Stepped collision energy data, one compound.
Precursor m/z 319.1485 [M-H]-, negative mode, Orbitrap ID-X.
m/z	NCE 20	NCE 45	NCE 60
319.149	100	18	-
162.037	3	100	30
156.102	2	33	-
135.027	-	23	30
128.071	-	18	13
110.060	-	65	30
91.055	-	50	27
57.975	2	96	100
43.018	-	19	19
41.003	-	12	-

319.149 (C17H23N2O2S-) is most intense at low collision energy but is overtaken by 57.975 (CNS-) at high collision energy.
{"fragments": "162.037 C9H8NS-; 156.102 C8H14NO2-; 128.071 C6H10NO2-; 110.060 C6H8NO-; 91.055 C7H7-; 57.975 CNS-; 43.018 C2H3O-; 41.003 C2HO-", "formula": "C17H24N2O2S", "smiles": "CCOC(=O)C1CCN(C(=S)NCCc2ccccc2)CC1"}
